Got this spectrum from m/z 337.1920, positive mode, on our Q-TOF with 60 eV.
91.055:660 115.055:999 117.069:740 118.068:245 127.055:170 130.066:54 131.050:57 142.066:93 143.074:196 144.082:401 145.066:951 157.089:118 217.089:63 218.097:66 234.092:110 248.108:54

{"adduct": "[M+H]+", "formula": "C21H24N2O2", "precursor_ion": "C21H25N2O2+", "diagnostic_ions": "91.055 = benzyl/tropylium", "smiles": "C1=C(CNc2ccccc2CN2CCOCC2)COc2ccccc21", "name": "N-[(2H-chromen-3-yl)methyl]-2-[(morpholin-4-yl)methyl]aniline"}
